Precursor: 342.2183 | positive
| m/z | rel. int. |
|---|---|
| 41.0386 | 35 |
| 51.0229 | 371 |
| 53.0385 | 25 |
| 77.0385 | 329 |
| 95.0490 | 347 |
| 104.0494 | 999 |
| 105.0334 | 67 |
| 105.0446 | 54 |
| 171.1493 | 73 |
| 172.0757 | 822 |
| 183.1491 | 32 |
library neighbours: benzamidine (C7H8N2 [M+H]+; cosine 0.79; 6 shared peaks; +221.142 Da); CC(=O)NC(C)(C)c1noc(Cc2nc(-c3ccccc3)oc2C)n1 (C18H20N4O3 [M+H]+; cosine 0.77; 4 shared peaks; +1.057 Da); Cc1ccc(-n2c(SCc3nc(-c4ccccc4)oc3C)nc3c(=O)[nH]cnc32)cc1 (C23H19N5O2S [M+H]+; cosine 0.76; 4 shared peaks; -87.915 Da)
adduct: [M+H]+
candidate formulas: C11H29FN7O2P (+1.7 ppm), C20H27N3O2 (+2.0 ppm), C12H31N5O4S (+4.0 ppm), C15H28ClN7 (+4.5 ppm), C14H29F2N3O4 (-4.7 ppm); 15 CHNOPSFCl formulas within 5 ppm
formula: C20H27N3O2
precursor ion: C20H28N3O2+
fragments: 172.0757 C11H10NO+; 95.0490 C6H7O+; 51.0229 C4H3+
diagnostic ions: 77.0385 = phenyl
groups: tertiary amine, benzene ring, piperazine
smiles: N1(CC2CCCO2)CCN(Cc2oc(-c3ccccc3)nc2C)CC1
instrument: Orbitrap ID-X, MSn scans merged into one pseudo-MS2
collision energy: stepped or merged NCE 15/20/30/40/60
